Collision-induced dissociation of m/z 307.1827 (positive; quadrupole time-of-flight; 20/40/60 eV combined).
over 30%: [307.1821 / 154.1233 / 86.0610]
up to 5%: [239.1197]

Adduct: [M+H]+
Formula: C17H23FN2O2
Precursor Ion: C17H24FN2O2+
Fragments: 239.1197 C12H16FN2O2+; 154.1233 C9H16NO+; 86.0610 C4H8NO+
Smiles: Cc1cc(F)cc(NC(=O)C2COCCN2C2CCCC2)c1
